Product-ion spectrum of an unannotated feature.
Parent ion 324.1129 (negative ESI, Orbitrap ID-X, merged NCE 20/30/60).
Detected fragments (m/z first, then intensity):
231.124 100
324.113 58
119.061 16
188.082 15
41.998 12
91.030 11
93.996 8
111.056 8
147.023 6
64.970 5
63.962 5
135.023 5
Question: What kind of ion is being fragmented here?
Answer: [M-H]-
Question: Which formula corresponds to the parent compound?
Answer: C13H19N5O3S
Question: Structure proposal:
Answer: CNS(=O)(=O)N1CCN(C(=O)c2ccnc(C3CC3)n2)CC1
